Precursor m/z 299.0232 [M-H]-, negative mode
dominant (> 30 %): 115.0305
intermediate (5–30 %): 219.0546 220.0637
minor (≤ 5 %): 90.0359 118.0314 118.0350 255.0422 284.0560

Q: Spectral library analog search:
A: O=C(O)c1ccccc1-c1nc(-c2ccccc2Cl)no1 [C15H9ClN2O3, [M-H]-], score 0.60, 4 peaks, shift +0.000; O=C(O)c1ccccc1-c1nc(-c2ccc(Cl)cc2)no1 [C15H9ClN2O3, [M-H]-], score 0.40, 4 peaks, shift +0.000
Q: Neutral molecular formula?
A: C15H9ClN2O3
Q: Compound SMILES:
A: O=C(O)c1ccccc1-c1nc(-c2cccc(Cl)c2)no1
Q: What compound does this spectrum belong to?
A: 2-[3-(3-chlorophenyl)-1,2,4-oxadiazol-5-yl]benzoic acid
Q: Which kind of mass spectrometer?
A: Bruker timsTOF Pro 2
Q: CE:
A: 40 eV
Q: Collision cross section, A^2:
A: 172.7
